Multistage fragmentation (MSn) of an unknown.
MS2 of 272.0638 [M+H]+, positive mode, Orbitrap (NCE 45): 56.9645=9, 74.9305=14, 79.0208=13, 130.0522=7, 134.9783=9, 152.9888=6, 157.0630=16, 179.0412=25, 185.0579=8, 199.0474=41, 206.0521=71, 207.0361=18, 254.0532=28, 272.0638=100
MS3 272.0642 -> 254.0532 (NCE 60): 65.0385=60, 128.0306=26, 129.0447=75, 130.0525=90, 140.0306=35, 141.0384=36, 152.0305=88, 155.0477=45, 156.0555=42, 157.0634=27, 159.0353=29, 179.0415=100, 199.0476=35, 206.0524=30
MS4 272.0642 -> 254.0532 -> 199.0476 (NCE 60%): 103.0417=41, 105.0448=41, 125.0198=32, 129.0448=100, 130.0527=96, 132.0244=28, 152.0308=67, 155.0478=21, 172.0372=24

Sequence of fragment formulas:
C11H9F3N3O2+ -(H2O)-> C11H7F3N3O+ -(C2HNO)-> C9H6F3N2+
Question: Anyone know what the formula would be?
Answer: C11H8F3N3O2
Question: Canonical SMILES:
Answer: O=C(O)c1cnn2c(C(F)(F)F)cc(C3CC3)nc12
Question: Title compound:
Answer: 5-cyclopropyl-7-(trifluoromethyl)pyrazolo[1,5-a]pyrimidine-3-carboxylic acid
